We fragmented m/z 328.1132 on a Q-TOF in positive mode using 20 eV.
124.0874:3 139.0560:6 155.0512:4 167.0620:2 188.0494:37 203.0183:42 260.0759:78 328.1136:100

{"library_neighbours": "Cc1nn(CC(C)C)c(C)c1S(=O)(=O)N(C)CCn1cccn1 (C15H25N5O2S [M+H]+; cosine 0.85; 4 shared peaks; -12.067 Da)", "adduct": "[M+H]+", "candidate_formulas": "C15H22NO3PS (+0.4 ppm), C11H19F2N3O4S (-1.6 ppm), C14H18FN3O3S (+1.9 ppm), C16H19ClFNO3 (+6.6 ppm), C9H21N5O4S2 (+7.4 ppm); 57 CHNOPSFCl formulas within 10 ppm", "formula": "C14H18FN3O3S", "fragments": "260.0759 C11H15FNO3S+; 203.0183 C8H8FO3S+; 139.0560 C8H8FO+", "rdbe": "7", "smiles": "COc1ccc(S(=O)(=O)N(C)CCn2cccn2)c(C)c1F"}
